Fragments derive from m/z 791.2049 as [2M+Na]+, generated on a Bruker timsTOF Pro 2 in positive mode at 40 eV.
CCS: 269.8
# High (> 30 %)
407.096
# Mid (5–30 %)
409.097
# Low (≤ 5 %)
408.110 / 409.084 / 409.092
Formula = C19H20N4OS2
